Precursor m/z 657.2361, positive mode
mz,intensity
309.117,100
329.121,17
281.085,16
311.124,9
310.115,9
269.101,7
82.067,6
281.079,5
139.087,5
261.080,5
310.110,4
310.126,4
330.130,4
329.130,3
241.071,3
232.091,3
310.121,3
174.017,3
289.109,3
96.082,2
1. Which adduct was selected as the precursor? [2M+H]+
2. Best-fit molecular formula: C14H15F3N4O2
3. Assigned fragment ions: 269.101 C12H12F3N4+, 139.087 C7H11N2O+, 82.067 C5H8N+
4. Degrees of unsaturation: 8
5. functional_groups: amide, urea, pyridine, piperidine, trifluoromethyl
6. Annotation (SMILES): CN1C(=O)NC2CN(C(=O)c3ccncc3C(F)(F)F)CCC21
7. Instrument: Bruker timsTOF Pro 2
8. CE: 60 eV
9. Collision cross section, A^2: 228.2
